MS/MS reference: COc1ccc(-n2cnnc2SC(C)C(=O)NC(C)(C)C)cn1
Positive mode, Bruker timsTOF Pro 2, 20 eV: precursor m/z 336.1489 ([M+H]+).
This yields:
|ProductMz|Intensity|annotation|
|---|---|---|
|235.065|74|C10H11N4OS+|
|262.076|37|C11H12N5OS+|
|263.060|999|C11H11N4O2S+|
|280.087|352|C11H14N5O2S+|
|336.149|296|C15H22N5O2S+|
